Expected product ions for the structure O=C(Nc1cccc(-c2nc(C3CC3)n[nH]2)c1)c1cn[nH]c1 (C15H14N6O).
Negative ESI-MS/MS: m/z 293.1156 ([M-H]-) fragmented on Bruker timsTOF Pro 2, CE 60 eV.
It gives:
Low abundance [<5%]: 118.0414. Less abundant [5-30%]: 131.0591 132.0566. Abundant [>30%]: 67.0297 [C3H3N2-] 90.0342 [C6H4N-] 117.0458 199.0991 [C11H11N4-] 225.0789 [C12H9N4O-].
Ion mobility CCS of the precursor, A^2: 176.9
